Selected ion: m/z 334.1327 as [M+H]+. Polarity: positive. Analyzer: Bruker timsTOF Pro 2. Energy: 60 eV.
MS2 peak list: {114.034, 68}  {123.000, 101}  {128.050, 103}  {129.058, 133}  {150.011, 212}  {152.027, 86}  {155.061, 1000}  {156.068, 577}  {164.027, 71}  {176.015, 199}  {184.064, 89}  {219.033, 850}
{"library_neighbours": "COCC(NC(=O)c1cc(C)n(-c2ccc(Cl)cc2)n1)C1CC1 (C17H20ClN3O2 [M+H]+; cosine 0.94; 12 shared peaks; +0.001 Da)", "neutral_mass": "333.1244", "formula": "C17H20ClN3O2", "fragments": "219.033 C11H8ClN2O+, 156.068 C10H8N2+, 155.061 C10H7N2+", "smiles": "Cc1cc(C(=O)N2CCCC2(C)CO)nn1-c1ccccc1Cl"}
